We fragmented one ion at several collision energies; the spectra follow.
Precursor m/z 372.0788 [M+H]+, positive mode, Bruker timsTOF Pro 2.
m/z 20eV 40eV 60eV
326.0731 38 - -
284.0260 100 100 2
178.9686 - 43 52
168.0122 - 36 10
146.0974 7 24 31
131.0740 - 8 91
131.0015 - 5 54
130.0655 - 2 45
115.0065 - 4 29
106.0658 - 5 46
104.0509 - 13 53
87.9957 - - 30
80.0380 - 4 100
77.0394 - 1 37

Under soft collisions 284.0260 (C11H11ClN3O2S+) leads; under hard collisions 80.0380 (C4H4N2+) leads.
Q: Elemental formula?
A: C15H18ClN3O4S
Q: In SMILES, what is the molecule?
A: OC(=O)C(CC)Cc1ccc(NS(=O)(=O)c2c(Cl)cnn2C)cc1
